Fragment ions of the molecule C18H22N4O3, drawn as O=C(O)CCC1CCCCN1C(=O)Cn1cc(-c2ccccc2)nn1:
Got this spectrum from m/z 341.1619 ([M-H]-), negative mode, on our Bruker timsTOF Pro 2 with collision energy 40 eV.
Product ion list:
Product m/z, RelativeIntensity
101.0397, 2
110.0970, 8
116.0507, 6
130.0662, 3
138.0924, 9
144.0567, 5
156.1026, 100
173.0720, 3
184.0510, 16
